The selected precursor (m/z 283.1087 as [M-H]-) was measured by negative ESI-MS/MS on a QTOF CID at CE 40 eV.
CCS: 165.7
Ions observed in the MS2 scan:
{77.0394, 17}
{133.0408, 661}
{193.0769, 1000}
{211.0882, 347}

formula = C16H16N2O3
smiles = COCC(=O)Nc1ccccc1NC(=O)c1ccccc1
